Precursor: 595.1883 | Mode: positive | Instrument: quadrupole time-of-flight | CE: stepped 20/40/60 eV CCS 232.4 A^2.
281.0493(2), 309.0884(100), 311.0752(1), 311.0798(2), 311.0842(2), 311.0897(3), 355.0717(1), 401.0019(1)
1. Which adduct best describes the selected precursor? [2M+Na]+
2. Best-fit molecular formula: C12H18N2O4S
